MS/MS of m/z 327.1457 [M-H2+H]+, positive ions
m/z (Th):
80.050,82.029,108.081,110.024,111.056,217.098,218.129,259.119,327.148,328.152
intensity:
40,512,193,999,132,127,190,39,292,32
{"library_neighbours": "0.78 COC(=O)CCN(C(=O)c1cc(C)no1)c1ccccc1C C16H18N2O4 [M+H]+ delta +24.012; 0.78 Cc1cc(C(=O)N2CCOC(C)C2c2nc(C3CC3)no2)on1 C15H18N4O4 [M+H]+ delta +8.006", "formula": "C17H20N4O3", "precursor_ion": "C17H19N4O3+", "fragments": "218.129 C12H16N3O+; 111.056 C5H7N2O+; 110.024 C5H4NO2+; 108.081 C7H10N+; 82.029 C4H4NO+", "smiles": "Cc1nocc1C(=O)N1CC2CCCC2(c2nnc(C3CC3)o2)C1", "instrument": "Bruker timsTOF Pro 2", "collision_energy": "stepped 20/40/60 eV", "ccs": "180.4"}
